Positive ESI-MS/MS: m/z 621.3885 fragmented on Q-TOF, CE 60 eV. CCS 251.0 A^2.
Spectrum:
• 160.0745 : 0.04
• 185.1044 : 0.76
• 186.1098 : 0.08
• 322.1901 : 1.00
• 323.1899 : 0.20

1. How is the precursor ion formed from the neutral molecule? [2M+Na]+
2. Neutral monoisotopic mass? 299.1998
3. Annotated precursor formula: C36H50N6NaO2+
4. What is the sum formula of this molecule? C18H25N3O
5. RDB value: 8
6. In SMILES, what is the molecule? c1(C2CCCN2C(=O)NC2CC3CCC2C3)cccc(C)n1
